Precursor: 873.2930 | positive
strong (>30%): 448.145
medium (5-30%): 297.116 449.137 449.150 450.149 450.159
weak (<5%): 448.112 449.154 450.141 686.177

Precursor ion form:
[2M+Na]+
Write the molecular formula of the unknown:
C21H23N5O3S
Which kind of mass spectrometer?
Bruker timsTOF Pro 2
CE:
60 eV
Collision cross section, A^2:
282.7
